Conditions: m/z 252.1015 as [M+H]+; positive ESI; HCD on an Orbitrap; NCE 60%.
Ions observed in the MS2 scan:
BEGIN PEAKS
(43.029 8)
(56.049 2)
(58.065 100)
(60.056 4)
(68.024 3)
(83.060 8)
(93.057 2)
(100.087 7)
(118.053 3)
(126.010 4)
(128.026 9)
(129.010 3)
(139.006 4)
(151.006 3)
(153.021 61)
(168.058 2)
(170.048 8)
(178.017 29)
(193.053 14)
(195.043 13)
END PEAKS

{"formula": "C11H14ClN5", "smiles": "CC1(C)N=C(N)N=C(N)N1c1ccc(Cl)cc1", "name": "Cycloguanil"}
